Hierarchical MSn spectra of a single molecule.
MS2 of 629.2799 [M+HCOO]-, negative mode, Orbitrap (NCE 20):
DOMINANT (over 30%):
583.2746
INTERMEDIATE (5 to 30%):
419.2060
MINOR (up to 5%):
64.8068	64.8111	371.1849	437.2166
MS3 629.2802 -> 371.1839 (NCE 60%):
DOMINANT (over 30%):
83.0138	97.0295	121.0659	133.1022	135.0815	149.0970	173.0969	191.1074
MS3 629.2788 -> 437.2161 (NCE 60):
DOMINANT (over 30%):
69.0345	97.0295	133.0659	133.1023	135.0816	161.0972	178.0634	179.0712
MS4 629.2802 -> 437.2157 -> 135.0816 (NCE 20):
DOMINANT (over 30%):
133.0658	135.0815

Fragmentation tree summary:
C30H45O14- -(C8H18O9)-> C22H27O5-
C30H45O14- -(C7H12O6)-> C23H33O8- -(C14H22O7)-> C9H11O-
Q: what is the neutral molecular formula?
C29H44O12
Which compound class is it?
Steroids and steroid derivatives / Steroid lactones
Please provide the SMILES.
CC1OC(OC2CC(O)C3(CO)C4C(O)CC5(C)C(C6=CC(=O)OC6)CCC5(O)C4CCC3(O)C2)C(O)C(O)C1O
Structure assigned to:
ouabain
Isolated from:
Strophanthus kombe, Strophanthus gratus, Acokanthera schimperi, Acokanthera oppositifolia
